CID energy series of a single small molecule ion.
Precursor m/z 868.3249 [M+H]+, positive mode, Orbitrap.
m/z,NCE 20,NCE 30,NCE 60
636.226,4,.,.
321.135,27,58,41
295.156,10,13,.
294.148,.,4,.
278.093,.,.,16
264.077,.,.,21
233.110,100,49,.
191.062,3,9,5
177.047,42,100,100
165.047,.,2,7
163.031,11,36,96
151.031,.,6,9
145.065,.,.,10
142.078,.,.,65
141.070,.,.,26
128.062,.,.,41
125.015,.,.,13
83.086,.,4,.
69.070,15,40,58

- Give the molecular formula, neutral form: C45H50ClN7O7S
- Compound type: Diazinanes / Piperazines
- Exam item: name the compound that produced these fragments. Venetoclax
- Output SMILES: CC1(C)CCC(CN2CCN(c3ccc(C(=O)NS(=O)(=O)c4ccc(NCC5CCOCC5)c([N+](=O)[O-])c4)c(Oc4cnc5[nH]ccc5c4)c3)CC2)=C(c2ccc(Cl)cc2)C1
